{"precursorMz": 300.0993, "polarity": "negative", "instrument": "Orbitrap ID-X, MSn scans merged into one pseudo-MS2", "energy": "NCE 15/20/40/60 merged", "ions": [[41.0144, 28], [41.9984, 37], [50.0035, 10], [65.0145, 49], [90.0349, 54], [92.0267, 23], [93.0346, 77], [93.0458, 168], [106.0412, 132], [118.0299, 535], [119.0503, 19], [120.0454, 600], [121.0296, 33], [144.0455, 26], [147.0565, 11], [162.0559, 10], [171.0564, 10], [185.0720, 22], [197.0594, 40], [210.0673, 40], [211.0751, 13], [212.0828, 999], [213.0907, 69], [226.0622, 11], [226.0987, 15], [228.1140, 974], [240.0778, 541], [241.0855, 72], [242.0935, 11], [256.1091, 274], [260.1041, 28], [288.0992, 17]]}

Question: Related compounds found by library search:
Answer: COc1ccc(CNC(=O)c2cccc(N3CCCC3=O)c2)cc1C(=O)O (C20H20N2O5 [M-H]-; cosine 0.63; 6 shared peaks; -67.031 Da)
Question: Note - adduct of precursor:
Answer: [M-H]-
Question: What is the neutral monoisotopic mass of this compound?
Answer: 301.1063
Question: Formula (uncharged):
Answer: C15H15N3O4
Question: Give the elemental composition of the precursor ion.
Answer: C15H14N3O4-
Question: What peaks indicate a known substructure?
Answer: 41.9984 = cyanate
Question: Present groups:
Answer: carboxylic acid, amide, methoxy, benzene ring, pyrimidine
Question: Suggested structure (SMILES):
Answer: COc1ccc(C(NC(=O)c2cc(C)ncn2)C(=O)O)cc1
